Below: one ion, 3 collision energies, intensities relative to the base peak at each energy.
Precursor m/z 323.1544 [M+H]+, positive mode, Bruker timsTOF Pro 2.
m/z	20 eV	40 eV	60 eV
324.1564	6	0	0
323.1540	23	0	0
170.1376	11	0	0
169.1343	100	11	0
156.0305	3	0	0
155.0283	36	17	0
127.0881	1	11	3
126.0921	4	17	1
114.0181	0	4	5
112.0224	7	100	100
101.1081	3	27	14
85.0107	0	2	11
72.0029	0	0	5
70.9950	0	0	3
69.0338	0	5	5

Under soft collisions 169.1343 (C9H17N2O+) leads; under hard collisions 112.0224 (C5H6NS+) leads.
Q: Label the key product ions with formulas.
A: 169.1343 C9H17N2O+; 155.0283 C6H7N2OS+; 127.0881 C6H11N2O+; 126.0921 C7H12NO+; 112.0224 C5H6NS+; 101.1081 C5H13N2+
Q: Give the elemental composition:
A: C15H22N4O2S
Q: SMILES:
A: Cc1cnc(CNC(=O)N2CCCN(C(=O)C3CC3)CC2)s1
